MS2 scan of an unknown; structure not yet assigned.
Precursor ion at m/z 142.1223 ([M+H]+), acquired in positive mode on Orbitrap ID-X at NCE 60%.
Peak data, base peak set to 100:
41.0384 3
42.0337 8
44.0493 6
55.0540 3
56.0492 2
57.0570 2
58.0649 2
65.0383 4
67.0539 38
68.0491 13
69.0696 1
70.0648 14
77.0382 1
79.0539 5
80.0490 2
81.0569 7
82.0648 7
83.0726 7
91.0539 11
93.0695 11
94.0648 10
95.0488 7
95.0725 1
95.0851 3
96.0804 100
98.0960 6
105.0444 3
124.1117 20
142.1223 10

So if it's [M+H]+, the molecule itself is 142.1223 - 1.0073 = 141.1150 Da.
We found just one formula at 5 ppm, C8H15NO, with -2.4 ppm error and RDBE 2.
Key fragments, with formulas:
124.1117 C8H14N+, loss of water (H2O)
96.0804 C6H10N+, loss of C2H6O
70.0648 C4H8N+, loss of C4H8O; pyrrolinium (proline/pyrrolidine immonium)
68.0491 C4H6N+, loss of C4H10O
67.0539 C5H7+, loss of C3H9NO
Fragment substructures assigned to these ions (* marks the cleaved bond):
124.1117 *C1CC2CCC(C1)N2C
State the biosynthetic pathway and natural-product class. Alkaloids > Ornithine alkaloids > Tropane alkaloids
Family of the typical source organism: Solanaceae
Taken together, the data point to Tropine (C8H15NO; CN1C2CCC1CC(O)C2).
